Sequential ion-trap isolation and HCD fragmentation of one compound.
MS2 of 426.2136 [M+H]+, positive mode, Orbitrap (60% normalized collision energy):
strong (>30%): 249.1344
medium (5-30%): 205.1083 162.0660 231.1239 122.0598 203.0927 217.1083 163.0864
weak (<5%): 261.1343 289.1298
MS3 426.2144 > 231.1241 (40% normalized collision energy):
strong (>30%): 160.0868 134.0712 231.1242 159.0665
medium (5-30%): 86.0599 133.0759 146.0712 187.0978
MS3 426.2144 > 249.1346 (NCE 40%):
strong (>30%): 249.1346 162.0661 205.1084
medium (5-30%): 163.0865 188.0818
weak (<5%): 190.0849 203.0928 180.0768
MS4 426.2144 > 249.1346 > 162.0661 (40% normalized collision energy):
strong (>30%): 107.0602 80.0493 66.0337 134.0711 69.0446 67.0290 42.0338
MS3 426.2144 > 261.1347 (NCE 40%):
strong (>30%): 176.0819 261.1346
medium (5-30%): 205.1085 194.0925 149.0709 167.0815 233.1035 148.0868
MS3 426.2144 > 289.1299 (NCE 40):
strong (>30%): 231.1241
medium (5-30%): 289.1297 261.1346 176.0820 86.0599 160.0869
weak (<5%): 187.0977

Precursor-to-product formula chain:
C22H28N5O4+ -(C10H13NO3)-> C12H15N4O+
C22H28N5O4+ -(C10H11NO2)-> C12H17N4O2+ -(C4H9NO)-> C8H8N3O+
C22H28N5O4+ -(C9H11NO2)-> C13H17N4O2+
C22H28N5O4+ -(C8H11NO)-> C14H17N4O3+
Formula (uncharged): C22H27N5O4. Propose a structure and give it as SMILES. CCOc1ccc(NC(=O)Cn2c(N3CCOCC3)nc3cc(C)n(C)c3c2=O)cc1. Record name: 2-[5,6-DIMETHYL-2-(MORPHOLIN-4-YL)-4-OXO-3H,4H,5H-PYRROLO[3,2-D]PYRIMIDIN-3-YL]-N-(4-ETHOXYPHENYL)ACETAMIDE.
